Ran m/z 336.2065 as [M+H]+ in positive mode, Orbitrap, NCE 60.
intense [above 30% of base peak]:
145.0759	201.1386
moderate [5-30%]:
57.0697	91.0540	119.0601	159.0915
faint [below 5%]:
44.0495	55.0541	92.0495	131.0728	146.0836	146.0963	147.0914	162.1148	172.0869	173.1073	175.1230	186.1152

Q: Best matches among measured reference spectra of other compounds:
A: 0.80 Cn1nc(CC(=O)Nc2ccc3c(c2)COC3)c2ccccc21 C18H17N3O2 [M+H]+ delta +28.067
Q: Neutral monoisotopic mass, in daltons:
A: 335.1998
Q: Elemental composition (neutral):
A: C21H25N3O
Q: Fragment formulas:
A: 201.1386 C13H17N2+, 159.0915 C10H11N2+, 145.0759 C9H9N2+
Q: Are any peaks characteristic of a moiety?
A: 91.0540 = benzyl/tropylium; 57.0697 = butyl cation
Q: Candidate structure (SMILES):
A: CC(C)Cn1c(C(C)NC(=O)Cc2ccccc2)nc2ccccc21
